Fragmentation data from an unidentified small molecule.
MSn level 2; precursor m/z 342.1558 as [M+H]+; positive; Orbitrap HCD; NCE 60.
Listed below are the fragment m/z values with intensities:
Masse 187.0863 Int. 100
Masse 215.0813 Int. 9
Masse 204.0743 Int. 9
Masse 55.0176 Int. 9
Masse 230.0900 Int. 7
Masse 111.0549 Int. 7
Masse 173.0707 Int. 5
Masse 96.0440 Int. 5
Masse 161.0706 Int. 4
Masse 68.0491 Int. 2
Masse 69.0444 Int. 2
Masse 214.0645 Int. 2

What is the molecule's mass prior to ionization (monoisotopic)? 341.1488. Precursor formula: C17H20N5O3+. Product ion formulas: 215.0813 C12H11N2O2+; 187.0863 C11H11N2O+; 55.0176 C3H3O+. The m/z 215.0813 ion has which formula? C12H11N2O2+. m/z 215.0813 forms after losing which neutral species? C5H9N3O. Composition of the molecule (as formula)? C17H19N5O3. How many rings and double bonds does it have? 11. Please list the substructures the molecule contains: amide, benzene ring, pyrimidine. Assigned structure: Cc1noc(CCNC(=O)CCCc2nc(=O)c3ccccc3[nH]2)n1.
